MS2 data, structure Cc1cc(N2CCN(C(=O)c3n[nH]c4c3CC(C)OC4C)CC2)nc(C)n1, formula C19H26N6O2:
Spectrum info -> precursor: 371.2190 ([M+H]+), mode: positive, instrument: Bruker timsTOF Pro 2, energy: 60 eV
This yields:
77.0394 (3), 107.0607 (4), 108.0682 (3), 109.0767 (13), 122.0846 (3), 123.0922 (8), 124.0883 (6), 134.0724 (4), 135.0560 (66), 136.0882 (9), 150.1036 (49), 164.1192 (3), 178.0987 (3), 179.0824 (13), 193.1454 (100), 204.1141 (14)
CCS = 200.9
